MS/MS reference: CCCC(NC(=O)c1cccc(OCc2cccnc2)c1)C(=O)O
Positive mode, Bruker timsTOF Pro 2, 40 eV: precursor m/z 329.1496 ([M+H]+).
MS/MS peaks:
strong (>30%): 92.050 [C6H6N+] 156.082 [C11H10N+] 184.077 [C12H10NO+] 212.071 [C13H10NO2+]
medium (5-30%): 93.057 [C6H7N+] 129.071 154.066 [C11H8N+] 166.066 [C12H8N+] 183.069 [C12H9NO+]
weak (<5%): 130.066 155.074 [C11H9N+] 167.074 [C12H9N+]
